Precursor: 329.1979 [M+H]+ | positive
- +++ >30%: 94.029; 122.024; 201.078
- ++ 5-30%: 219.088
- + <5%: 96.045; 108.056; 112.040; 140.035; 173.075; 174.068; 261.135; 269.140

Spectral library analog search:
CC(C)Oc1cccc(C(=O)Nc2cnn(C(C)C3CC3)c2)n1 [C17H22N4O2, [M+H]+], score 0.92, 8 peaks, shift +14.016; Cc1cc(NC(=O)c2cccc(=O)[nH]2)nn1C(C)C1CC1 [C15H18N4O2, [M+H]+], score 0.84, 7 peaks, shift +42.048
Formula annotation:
C18H24N4O2
Peak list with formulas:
201.078 C10H9N4O+, 122.024 C6H4NO2+, 94.029 C5H4NO+
Compute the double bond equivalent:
9
Annotation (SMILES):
Cc1c(NC(=O)c2cccc(OC(C)C)n2)cnn1C1CCCC1
MS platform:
Bruker timsTOF Pro 2
Collision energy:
40 eV
Collision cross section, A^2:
188.1
